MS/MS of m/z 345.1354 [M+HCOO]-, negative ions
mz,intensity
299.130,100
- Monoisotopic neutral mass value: 300.1375
- Predicted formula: C19H16N4
- Precursor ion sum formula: C20H17N4O2-
- Major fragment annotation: 299.130 C19H15N4-
- What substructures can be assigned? aniline nitrogen; benzene ring; pyridine; imidazole
- Best-matching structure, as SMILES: c1cncc(CNc2cccc(-c3nc4ccccc4[nH]3)c2)c1
- MS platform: Orbitrap ID-X
- Collision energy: NCE 20
